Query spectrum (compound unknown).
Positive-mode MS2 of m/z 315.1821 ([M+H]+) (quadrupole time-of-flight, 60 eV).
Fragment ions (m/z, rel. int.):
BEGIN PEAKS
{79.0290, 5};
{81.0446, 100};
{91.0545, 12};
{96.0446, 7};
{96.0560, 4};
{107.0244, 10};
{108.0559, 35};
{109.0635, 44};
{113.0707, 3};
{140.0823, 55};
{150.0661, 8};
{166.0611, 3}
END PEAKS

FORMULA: C17H22N4O2
GROUPS: methoxy; urea; benzene ring; pyrimidine
SMILES: COCc1cc(NC(=O)NC(C)CCc2ccccc2)ncn1
